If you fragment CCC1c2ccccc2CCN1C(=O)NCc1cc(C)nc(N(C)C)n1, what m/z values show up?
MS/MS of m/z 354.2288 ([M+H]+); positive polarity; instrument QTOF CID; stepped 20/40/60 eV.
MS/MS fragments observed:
- large (30-100%): 193.1094 [C9H13N4O+] / 354.2293 [C20H28N5O+]
- medium (5-30%): 150.1033 [C8H12N3+] / 165.1142 [C8H13N4+] / 145.1020 [C11H13+] / 117.0705 [C9H9+] / 188.1077 [C12H14NO+] / 162.1283 [C11H16N+]
- small (0-5%): 91.0548 [C7H7+] / 130.0778 [C10H10+] / 95.0611 [C5H7N2+] / 105.0705 [C8H9+]
CCS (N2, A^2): 190.7
